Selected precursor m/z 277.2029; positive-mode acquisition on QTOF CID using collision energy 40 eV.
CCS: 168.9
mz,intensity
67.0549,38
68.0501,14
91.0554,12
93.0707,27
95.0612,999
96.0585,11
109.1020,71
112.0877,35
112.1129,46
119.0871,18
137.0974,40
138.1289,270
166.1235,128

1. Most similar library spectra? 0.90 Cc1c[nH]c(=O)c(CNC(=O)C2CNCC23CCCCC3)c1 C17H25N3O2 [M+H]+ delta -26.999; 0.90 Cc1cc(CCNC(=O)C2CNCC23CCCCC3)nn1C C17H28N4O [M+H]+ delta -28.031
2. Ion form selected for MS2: [M+H]+
3. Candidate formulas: C15H24N4O (+2.2 ppm), C15H32S2 (+3.9 ppm), C14H29ClN2O (-4.4 ppm); 8 CHNOPSFCl formulas within 10 ppm
4. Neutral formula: C15H24N4O
5. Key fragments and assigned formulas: 166.1235 C10H16NO+; 138.1289 C9H16N+; 95.0612 C5H7N2+
6. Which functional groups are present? amide, secondary amine, pyrrolidine, imidazole
7. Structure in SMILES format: Cn1cnc(CNC(=O)C2CNCC23CCCCC3)c1
8. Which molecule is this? N-[(1-methyl-1H-imidazol-4-yl)methyl]-2-azaspiro[4.5]decane-4-carboxamide
